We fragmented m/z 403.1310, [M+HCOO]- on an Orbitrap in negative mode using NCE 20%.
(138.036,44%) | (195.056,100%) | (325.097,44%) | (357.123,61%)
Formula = C19H19FN2O4
Smiles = COC(=O)C(Cc1ccccc1)NC(=O)CNC(=O)c1ccc(F)cc1
